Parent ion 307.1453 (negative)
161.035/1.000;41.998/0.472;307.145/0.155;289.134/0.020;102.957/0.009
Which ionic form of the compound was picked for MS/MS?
[M-H]-
Determine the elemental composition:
C19H20N2O2
Notable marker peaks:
41.998 = cyanate
SMILES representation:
c1ccc(C(N)=O)c(NC(=O)C2(c3ccccc3)CCCC2)c1
Which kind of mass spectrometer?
Orbitrap ID-X, MSn scans merged into one pseudo-MS2
Energy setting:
NCE 20/30/40/60 merged
